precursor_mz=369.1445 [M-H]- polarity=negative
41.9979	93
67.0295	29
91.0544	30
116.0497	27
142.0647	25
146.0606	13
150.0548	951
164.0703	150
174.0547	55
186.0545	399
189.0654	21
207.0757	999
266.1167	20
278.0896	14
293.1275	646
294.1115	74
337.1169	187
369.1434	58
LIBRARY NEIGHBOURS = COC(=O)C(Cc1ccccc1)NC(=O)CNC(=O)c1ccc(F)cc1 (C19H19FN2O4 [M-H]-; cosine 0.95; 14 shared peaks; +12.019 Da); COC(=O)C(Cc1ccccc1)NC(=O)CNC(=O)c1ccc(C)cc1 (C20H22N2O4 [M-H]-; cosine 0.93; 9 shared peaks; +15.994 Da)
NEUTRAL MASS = 370.1529
FORMULA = C20H22N2O5
FRAGMENTS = 293.1275 C18H17N2O2-; 207.0757 C10H11N2O3-; 150.0548 C8H8NO2-
SMILES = COC(=O)C(Cc1ccccc1)NC(=O)CNC(=O)c1ccc(OC)cc1
INSTRUMENT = Orbitrap ID-X
COLLISION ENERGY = NCE 20
